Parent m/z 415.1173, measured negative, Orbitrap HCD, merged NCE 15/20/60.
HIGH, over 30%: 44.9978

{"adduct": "[M+HCOO]-", "formula": "C17H15FN6O3", "class": "Organoheterocyclic compounds > Pyridines and derivatives > Phenylpyridines", "name": "Tedizolid", "smiles": "Cn1nnc(-c2ccc(-c3ccc(N4CC(CO)OC4=O)cc3F)cn2)n1"}
